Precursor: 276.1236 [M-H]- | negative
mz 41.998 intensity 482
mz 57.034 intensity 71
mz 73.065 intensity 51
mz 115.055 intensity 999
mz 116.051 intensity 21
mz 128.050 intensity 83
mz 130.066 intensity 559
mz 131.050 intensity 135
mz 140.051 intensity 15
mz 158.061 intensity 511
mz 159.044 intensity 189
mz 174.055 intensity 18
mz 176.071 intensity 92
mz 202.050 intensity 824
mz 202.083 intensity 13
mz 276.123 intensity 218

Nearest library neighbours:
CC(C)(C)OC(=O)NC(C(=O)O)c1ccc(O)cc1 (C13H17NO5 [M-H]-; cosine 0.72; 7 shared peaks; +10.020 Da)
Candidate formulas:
C15H19NO4 (-1.9 ppm), C8H16FN7O3 (+3.6 ppm), C8H19N7O2S (-4.4 ppm); 9 CHNOPSFCl formulas within 5 ppm
Chemical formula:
C15H19NO4
Formula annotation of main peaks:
202.050 C11H8NO3-, 158.061 C10H8NO-, 130.066 C9H8N-, 115.055 C9H7-, 41.998 CNO-
Compound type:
Organoheterocyclic compounds / Tetrahydroisoquinolines
Structure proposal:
CC(C)(C)OC(=O)N1Cc2ccccc2CC1C(=O)O
State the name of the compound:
Boc-D-Tic-OH
Which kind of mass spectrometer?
Orbitrap ID-X, MSn scans merged into one pseudo-MS2
Collision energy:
stepped or merged NCE 20/30/40/60
